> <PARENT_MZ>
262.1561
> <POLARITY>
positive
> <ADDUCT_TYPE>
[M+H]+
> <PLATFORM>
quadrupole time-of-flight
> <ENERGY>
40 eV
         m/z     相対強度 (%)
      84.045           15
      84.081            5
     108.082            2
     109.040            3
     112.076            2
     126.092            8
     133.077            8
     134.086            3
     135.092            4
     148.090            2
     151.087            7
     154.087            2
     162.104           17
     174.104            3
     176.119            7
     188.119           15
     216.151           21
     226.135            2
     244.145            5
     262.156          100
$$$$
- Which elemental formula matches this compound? C14H19N3O2
- Structure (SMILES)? Cc1cc(N2CCCC(C(=O)O)C2)nc(C2CC2)n1
